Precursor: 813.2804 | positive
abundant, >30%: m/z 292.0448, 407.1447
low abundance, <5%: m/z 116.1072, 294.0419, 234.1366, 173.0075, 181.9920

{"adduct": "[2M+H]+", "formula": "C20H23FN2O4S", "smiles": "Cc1ccc(S(=O)(=O)Nc2ccc(C(=O)N3CCC(CO)CC3)cc2)c(F)c1", "instrument": "Bruker timsTOF Pro 2", "collision_energy": "60 eV", "ccs": "273.4"}
